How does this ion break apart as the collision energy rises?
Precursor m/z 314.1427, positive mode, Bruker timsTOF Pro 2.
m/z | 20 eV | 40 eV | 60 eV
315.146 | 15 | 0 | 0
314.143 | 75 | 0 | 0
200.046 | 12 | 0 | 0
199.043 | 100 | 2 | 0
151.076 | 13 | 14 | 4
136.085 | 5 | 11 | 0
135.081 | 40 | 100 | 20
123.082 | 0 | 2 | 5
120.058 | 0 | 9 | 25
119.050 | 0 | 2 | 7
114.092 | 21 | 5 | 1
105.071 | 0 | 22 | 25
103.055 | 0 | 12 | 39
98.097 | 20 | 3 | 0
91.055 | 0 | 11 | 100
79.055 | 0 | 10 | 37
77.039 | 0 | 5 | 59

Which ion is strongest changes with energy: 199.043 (C9H11O3S+) at the low end, 91.055 (C7H7+) at the high end.
1. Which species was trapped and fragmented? [M+H]+
2. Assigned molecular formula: C15H23NO4S
3. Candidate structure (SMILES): COc1cc(C)c(S(=O)(=O)N2CC(C)C(CO)C2)cc1C
